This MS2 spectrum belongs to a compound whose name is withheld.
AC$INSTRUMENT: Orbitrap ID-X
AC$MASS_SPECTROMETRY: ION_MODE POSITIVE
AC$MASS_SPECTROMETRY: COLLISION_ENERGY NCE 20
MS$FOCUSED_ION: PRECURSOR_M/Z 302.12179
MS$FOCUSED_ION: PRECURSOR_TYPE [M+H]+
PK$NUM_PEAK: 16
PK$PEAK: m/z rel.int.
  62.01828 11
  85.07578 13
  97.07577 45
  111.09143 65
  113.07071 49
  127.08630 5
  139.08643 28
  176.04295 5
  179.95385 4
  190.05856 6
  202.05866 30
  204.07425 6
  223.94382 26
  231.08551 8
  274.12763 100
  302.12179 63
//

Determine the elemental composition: C12H14F3N5O
What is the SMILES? O=C1CN(C2CN(c3nccc(C(F)(F)F)n3)C2)CCN1
